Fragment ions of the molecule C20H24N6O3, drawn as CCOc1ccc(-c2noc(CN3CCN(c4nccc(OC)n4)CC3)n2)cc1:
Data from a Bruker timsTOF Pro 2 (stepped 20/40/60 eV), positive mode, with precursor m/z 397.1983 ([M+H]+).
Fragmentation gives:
# m/z,Rel. Int. %
207.125,100
178.098,60
152.082,47
397.200,23
126.067,10
82.065,7
109.040,6
150.067,4
